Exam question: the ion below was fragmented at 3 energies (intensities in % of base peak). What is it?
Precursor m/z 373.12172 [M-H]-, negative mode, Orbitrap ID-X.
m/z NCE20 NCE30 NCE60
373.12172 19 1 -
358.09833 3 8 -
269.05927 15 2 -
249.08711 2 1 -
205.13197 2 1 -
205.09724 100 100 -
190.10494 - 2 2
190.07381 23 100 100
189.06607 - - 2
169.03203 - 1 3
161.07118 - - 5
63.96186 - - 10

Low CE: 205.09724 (C11H13N2O2-) most intense. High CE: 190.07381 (C10H10N2O2-) most intense.
fragments	269.05927 C11H13N2O4S-; 205.09724 C11H13N2O2-; 190.07381 C10H10N2O2-; 63.96186 O2S-
formula	C19H22N2O4S
smiles	COc1ccc(NS(=O)(=O)CCc2ccccc2)cc1N1CCCC1=O
